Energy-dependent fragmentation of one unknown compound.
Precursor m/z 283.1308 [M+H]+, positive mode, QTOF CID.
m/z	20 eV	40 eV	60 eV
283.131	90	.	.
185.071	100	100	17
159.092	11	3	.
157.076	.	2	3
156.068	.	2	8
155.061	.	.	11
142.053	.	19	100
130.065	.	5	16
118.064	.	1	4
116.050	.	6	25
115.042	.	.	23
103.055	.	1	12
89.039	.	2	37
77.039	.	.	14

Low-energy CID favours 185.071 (C11H9N2O+), whereas high-energy CID favours 142.053 (C9H6N2+).
Which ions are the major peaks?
185.071 C11H9N2O+, 159.092 C10H11N2+, 155.061 C10H7N2+, 142.053 C9H6N2+, 77.039 C6H5+
Elemental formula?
C14H14N6O
Structure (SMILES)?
Cc1cc(C(=O)Nc2nncn2C)nn1-c1ccccc1
